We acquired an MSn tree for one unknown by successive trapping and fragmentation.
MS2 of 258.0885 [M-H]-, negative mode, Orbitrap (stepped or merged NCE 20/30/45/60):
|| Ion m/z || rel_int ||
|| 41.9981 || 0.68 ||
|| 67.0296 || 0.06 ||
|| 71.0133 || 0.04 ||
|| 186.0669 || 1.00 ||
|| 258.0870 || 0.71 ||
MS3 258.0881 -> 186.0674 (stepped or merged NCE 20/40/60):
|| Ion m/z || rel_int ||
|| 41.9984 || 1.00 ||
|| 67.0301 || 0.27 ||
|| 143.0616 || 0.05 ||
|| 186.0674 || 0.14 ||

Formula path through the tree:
C13H12N3O3- -(C3H4O2)-> C10H8N3O-
Formula: C13H13N3O3
Smiles: O=C(O)CCNC(=O)c1cccc(-n2ccnc2)c1
